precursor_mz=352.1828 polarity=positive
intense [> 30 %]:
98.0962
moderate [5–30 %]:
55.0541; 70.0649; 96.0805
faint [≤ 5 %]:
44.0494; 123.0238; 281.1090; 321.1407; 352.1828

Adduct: [M+H]+
Formula: C21H22FN3O
Fragments: 123.0238 C7H4FO+; 98.0962 C6H12N+; 96.0805 C6H10N+; 70.0649 C4H8N+; 55.0541 C4H7+; 44.0494 C2H6N+
Class: Indoles
Smiles: Fc1ccc(C(=O)Nc2ccc3[nH]cc(C4CCN(C)CC4)c3c2)cc1
Instrument: Orbitrap ID-X
Collision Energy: NCE 45
